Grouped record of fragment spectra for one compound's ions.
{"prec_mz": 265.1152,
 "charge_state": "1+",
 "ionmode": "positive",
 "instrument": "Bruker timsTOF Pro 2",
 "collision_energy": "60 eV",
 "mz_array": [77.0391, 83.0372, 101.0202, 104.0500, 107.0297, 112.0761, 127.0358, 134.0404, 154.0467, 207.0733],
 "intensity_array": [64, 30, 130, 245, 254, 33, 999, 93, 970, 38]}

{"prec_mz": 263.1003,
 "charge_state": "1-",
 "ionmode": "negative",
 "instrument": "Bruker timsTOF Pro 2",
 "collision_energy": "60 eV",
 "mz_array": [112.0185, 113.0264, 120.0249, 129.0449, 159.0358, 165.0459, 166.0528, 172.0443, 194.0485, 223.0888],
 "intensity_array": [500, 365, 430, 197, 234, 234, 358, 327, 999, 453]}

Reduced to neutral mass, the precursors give 264.1079 from 265.1152 as [M+H]+; 264.1076 from 263.1003 as [M-H]-.
Formula: C14H14F2N2O
Fragments: from the [M-H]- precursor, 223.0888 C14H11N2O-; 194.0485 C12H6N2O-; 172.0443 C10H5FN2-; 166.0528 C11H6N2-; 165.0459 C11H5N2-
Smiles: CCCc1cc(=O)[nH]c(-c2ccc(C(F)F)cc2)n1
